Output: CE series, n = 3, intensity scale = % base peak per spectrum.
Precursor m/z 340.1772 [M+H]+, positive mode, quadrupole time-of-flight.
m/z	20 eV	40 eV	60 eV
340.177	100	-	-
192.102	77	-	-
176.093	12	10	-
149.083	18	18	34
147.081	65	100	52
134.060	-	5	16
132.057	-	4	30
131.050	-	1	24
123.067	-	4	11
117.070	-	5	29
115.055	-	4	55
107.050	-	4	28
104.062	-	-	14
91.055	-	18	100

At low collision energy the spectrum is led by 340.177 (C18H22N5O2+); at high energy, 91.055 (C7H7+) takes over.
FRAGMENTS	192.102 C11H14NO2+; 176.093 C8H10N5+; 149.083 C7H9N4+; 147.081 C10H11O+; 134.060 C8H8NO+; 132.057 C7H6N3+; 131.050 C9H7O+; 123.067 C5H7N4+
FORMULA	C18H21N5O2
SMILES	c1(CC)nn(C)c2[nH]nc(NC(=O)C3CCc4ccc(OC)cc43)c12
NAME	N-{4-ethyl-6-methyl-1H,6H-[1,2]diazolo[3,4-c]pyrazol-3-yl}-6-methoxy-2,3-dihydro-1H-indene-1-carboxamide
